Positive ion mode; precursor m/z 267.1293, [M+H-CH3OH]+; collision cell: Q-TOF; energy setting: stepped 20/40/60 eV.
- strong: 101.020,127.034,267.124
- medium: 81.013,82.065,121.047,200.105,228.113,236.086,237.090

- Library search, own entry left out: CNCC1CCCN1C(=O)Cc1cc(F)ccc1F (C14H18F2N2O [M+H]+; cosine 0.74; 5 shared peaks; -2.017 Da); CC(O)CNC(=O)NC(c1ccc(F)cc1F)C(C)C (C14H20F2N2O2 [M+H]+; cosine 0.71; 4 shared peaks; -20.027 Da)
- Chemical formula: C15H20F2N2O2
- Can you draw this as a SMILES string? CNC(=O)C1(COC)CCCN1Cc1ccc(F)c(F)c1
- What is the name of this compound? 1-[(3,4-difluorophenyl)methyl]-2-(methoxymethyl)-N-methylpyrrolidine-2-carboxamide
